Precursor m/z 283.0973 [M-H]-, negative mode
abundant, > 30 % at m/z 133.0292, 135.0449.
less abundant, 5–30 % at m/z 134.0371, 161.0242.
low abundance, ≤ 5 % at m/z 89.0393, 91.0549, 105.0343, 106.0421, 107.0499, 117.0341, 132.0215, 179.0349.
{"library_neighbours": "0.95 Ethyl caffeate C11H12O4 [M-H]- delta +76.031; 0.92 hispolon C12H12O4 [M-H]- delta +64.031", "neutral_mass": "284.1049", "candidate_formulas": "C7H14F2N6O4 (+0.4 ppm), C17H16O4 (-1.0 ppm), C9H20N2O6S (+1.3 ppm), C10H16N6O2S (-3.4 ppm), C11H22Cl2N2O2 (-4.4 ppm); 18 CHNOPSFCl formulas within 5 ppm", "formula": "C17H16O4", "fragments": "161.0242 C9H5O3-; 135.0449 C8H7O2-; 134.0371 C8H6O2-; 133.0292 C8H5O2-; 132.0215 C8H4O2-; 107.0499 C7H7O-", "smiles": "O=C(C=Cc1ccc(O)c(O)c1)OCCc1ccccc1", "name": "Caffeic acid phenethyl ester", "instrument": "Orbitrap ID-X", "collision_energy": "NCE 60"}
